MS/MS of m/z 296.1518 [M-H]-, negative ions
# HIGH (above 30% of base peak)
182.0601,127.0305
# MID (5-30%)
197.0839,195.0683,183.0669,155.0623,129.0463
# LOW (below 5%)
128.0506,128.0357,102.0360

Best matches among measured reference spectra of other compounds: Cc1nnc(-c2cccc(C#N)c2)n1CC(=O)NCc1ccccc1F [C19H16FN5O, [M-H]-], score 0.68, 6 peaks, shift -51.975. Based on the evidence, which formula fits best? C16H19N5O. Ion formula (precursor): C16H18N5O-. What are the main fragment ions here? 197.0839 C11H9N4-, 195.0683 C11H7N4-, 183.0669 C10H7N4-, 155.0623 C10H7N2-, 102.0360 C7H4N-. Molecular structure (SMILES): Cc1nnc(-c2cccc(C#N)c2)n1CC(=O)NCC(C)C. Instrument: Bruker timsTOF Pro 2. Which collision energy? 40 eV. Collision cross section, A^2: 179.8.
